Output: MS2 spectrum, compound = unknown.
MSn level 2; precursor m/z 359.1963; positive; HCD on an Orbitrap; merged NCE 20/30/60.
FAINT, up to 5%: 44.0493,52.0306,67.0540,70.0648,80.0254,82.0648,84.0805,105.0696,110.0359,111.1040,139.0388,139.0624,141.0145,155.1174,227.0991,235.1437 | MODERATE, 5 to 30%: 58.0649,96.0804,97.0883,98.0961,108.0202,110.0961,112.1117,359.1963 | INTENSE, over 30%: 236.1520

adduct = [M+H]+
neutral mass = 358.1893
precursor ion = C20H27N2O4+
fragments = 236.1520 C13H20N2O2+; 112.1117 C7H14N+; 98.0961 C6H12N+
diagnostic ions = 84.0805 = tetrahydropyridinium (piperidine type)
formula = C20H26N2O4
rdbe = 9
smiles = COc1ccccc1OCc1ccc(C(=O)NCC2CCCN(C)C2)o1
